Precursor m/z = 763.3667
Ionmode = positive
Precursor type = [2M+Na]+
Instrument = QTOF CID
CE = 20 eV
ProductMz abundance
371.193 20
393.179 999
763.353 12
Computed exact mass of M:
370.1893
Formula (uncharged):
C21H26N2O4
Label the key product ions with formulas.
393.179 C21H26N2NaO4+
Double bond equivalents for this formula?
10
